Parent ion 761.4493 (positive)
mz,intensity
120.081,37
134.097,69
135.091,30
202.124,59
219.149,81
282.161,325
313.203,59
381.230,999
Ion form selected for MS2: [2M+H]+. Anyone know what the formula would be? C22H28N4O2. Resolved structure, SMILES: CC1CCc2n[nH]cc2C1C(=O)NCc1ccccc1CN(C)C(=O)C1CC1. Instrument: Bruker timsTOF Pro 2. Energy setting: 40 eV. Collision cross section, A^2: 278.5.
